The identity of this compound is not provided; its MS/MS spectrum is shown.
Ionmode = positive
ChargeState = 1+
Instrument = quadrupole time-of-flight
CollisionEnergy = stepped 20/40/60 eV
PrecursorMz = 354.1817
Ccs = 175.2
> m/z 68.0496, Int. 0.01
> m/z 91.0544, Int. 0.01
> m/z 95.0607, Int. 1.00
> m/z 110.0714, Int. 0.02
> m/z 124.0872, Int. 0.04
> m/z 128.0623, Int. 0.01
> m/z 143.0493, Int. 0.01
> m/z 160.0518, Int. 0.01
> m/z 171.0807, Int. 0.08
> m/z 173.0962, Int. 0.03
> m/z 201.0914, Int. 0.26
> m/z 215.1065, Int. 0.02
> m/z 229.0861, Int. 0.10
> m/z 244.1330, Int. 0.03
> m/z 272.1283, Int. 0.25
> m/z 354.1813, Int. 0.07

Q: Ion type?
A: [M+H]+
Q: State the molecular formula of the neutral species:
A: C20H23N3O3
Q: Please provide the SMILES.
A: CN(Cc1cnn(C)c1)C(=O)COc1ccc2oc3c(c2c1)CCCC3
